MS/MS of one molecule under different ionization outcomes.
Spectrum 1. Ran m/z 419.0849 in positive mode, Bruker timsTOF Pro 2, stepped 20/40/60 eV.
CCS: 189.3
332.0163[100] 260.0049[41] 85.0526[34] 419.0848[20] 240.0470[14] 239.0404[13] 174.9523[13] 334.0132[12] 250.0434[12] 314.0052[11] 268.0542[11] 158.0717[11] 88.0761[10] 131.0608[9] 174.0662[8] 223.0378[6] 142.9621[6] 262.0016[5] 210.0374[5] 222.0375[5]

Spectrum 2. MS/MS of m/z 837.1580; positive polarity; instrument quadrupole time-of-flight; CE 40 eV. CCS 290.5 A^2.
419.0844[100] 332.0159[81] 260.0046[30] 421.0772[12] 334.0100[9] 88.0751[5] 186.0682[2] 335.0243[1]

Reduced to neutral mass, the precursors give 418.0776 from 419.0849 as [M+H]+; 418.0754 from 837.1580 as [2M+H]+.
Based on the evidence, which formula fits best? C18H18N4O4S2. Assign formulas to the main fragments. from the [M+H]+ precursor, 332.0163 C14H10N3O3S2+, 314.0052 C14H8N3O2S2+, 260.0049 C9H10NO4S2+, 250.0434 C14H8N3S+, 174.9523 C5H3O3S2+. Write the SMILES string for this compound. O=S(=O)(c1ccsc1C(=O)Nc1cccc(-c2ccn[nH]2)c1)N1CCOCC1.
